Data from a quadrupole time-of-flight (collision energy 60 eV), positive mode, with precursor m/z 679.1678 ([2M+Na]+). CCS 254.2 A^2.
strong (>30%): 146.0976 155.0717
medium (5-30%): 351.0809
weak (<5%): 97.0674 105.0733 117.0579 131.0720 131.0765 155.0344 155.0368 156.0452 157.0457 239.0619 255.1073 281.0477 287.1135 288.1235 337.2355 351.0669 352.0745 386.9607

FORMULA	C17H16N2O3S
SMILES	o1nc(CS(=O)(=O)N2CCc3ccc(C)cc32)c2ccccc12
